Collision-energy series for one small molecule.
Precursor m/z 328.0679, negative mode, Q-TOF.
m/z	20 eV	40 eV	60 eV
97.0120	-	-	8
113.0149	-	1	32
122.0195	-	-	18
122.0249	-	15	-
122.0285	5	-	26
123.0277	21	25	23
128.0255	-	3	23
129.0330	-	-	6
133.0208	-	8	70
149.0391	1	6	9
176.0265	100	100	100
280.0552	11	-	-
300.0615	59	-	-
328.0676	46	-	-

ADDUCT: [M-H]-
FORMULA: C15H12FN5OS
SMILES: O=C(Nc1cc(-n2cnnn2)ccc1F)c1sccc1C1CC1
